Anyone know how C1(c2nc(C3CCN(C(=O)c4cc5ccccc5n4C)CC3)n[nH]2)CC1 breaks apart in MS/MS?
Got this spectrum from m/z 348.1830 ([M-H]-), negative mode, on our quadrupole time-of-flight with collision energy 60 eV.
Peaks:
116.053: 4
128.050: 3 [C9H6N-]
130.066: 50 [C9H8N-]
134.072: 14 [C7H8N3-]
147.080: 100
162.103: 100 [C9H12N3-]
172.085: 3
174.104: 23 [C10H12N3-]
